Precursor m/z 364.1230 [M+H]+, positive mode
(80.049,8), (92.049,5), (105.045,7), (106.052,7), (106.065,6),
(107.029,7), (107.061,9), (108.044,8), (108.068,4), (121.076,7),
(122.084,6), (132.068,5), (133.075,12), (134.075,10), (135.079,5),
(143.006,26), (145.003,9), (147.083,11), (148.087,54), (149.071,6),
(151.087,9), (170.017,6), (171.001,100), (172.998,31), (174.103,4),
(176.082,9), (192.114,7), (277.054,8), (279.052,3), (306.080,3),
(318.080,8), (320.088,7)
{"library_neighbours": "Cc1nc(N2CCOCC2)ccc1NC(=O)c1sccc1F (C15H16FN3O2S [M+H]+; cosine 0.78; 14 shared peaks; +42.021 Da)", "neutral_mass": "363.1150", "formula": "C18H19ClFN3O2", "rdbe": "10", "groups": "amide, benzene ring, pyridine, morpholine, aryl fluoride, aryl chloride", "smiles": "Cc1ccc(C(=O)Nc2ccc(N3CCOCC3)nc2C)c(F)c1Cl", "name": "3-chloro-2-fluoro-4-methyl-N-[2-methyl-6-(morpholin-4-yl)pyridin-3-yl]benzamide", "instrument": "Bruker timsTOF Pro 2", "collision_energy": "60 eV", "ccs": "191.1"}
